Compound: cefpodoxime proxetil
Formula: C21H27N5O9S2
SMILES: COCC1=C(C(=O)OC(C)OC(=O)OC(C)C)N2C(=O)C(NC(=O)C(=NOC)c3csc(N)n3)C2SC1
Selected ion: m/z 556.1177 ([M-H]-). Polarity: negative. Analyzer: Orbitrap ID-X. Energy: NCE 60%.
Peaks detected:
> 30 %: 57.034, 57.975, 59.050, 96.987, 123.998, 128.018, 147.066
5–30 %: 71.050, 81.976, 95.991, 138.002, 163.008
